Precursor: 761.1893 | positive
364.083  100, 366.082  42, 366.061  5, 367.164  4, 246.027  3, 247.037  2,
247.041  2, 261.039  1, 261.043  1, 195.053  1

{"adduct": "[2M+Na]+", "neutral_mass": "369.0993", "formula": "C18H16ClN5O2", "groups": "amide; benzene ring; aryl chloride", "smiles": "CC(C(=O)N1CCOc2ccc(Cl)cc21)n1nnc(-c2ccccc2)n1", "instrument": "Bruker timsTOF Pro 2", "collision_energy": "60 eV", "ccs": "259.6"}
